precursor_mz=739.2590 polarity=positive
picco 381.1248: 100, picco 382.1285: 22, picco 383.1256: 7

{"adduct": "[2M+Na]+", "neutral_mass": "358.1351", "formula": "C19H22N2O3S", "instrument": "Bruker timsTOF Pro 2", "collision_energy": "40 eV", "ccs": "264.3"}
